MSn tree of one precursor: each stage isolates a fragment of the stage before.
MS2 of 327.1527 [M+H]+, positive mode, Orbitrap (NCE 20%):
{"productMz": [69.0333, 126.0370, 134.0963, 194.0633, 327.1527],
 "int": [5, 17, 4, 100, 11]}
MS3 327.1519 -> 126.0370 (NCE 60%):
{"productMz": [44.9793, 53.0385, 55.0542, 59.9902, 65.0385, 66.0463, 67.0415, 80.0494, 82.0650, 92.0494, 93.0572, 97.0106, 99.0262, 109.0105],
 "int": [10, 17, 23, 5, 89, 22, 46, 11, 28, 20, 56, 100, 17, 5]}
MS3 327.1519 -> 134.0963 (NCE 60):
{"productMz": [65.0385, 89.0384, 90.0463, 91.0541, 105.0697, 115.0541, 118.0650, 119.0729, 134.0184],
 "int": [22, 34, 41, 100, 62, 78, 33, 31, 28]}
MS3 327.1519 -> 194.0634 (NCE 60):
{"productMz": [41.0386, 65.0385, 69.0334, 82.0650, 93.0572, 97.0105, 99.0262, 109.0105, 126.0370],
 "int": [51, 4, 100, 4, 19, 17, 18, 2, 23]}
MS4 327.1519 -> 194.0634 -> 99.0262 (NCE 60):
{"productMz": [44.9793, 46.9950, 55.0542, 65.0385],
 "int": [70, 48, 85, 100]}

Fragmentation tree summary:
C19H23N2OS+ -(C13H15NO)-> C6H8NS+
C19H23N2OS+ -(C10H11NOS)-> C9H12N+
C19H23N2OS+ -(C9H11N)-> C10H12NOS+ -(C5H5NO)-> C5H7S+
Elemental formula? C19H22N2OS. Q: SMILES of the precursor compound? O=C(NCC(c1ccsc1)N1CCc2ccccc2C1)C1CC1.
